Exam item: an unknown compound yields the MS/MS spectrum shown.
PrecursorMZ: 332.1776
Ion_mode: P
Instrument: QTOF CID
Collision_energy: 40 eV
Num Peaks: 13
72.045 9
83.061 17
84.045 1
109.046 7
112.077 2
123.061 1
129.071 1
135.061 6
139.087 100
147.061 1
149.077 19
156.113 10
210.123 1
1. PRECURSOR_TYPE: [M+H]+
2. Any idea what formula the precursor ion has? C18H23FN3O2+
3. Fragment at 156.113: C7H14N3O+
4. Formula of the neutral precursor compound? C18H22FN3O2
5. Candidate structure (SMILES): CCc1nc(C(C)(C)NC(=O)C2CCC2c2ccc(F)cc2)no1
6. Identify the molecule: N-[2-(5-ethyl-1,2,4-oxadiazol-3-yl)propan-2-yl]-2-(4-fluorophenyl)cyclobutane-1-carboxamide
